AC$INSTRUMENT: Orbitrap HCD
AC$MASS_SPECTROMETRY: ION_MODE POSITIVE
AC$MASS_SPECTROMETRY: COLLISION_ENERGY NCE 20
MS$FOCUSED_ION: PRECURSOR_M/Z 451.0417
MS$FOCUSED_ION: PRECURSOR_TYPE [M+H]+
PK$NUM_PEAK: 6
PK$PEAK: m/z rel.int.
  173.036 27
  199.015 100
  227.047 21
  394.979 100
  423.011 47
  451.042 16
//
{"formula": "C19H20BrN2O4P", "smiles": "CCOP(=O)(Cc1ccc(C(=O)Nc2ccc(Br)cc2C#N)cc1)OCC", "name": "Ibrolipim"}
